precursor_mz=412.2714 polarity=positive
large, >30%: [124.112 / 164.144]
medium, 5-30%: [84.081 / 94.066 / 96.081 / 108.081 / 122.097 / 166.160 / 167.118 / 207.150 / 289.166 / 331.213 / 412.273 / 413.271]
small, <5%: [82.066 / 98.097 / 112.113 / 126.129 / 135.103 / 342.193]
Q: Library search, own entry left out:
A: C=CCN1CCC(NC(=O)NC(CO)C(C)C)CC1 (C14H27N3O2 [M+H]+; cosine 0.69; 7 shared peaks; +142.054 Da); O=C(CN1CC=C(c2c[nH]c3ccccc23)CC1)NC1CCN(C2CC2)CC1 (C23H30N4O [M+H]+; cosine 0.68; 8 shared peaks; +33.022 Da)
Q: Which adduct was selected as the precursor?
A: [M+H]+
Q: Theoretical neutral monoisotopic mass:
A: 411.2634
Q: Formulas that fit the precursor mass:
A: C23H33N5O2 (+1.7 ppm), C18H34ClN9 (+3.8 ppm), C18H31F2N9 (-7.1 ppm), C21H43Cl2NO2 (-7.2 ppm), C28H33N3 (-8.1 ppm); 36 CHNOPSFCl formulas within 10 ppm
Q: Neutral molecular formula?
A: C23H33N5O2
Q: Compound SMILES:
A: CC1CN(C2CC2)CC1NC(=O)c1cccc(C(=O)NC2CN(C3CC3)CC2C)n1
Q: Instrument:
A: Bruker timsTOF Pro 2
Q: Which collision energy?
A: 40 eV
Q: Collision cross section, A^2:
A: 210.7
